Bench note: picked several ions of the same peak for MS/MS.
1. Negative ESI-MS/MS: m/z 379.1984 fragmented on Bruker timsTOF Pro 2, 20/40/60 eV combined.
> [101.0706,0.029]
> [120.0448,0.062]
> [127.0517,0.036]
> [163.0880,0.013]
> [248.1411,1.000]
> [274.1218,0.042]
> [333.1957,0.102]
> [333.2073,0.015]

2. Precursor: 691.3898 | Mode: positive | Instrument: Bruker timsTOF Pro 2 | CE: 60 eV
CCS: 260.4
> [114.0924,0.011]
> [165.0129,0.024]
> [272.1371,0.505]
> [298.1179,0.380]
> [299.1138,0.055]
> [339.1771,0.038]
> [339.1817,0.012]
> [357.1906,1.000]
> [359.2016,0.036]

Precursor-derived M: 334.2002 from 379.1984 as [M+HCOO]-; 334.2003 from 691.3898 as [2M+Na]+.
Identify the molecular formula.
C17H26N4O3
Determine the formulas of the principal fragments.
from the [M+HCOO]- precursor, 333.1957 C17H25N4O3-; 274.1218 C14H16N3O3-; 248.1411 C13H18N3O2-; 127.0517 C5H7N2O2-; 120.0448 C7H6NO-
Structural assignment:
CCCNC(=O)NC(C)(C)C(=O)NCCNC(=O)c1ccccc1
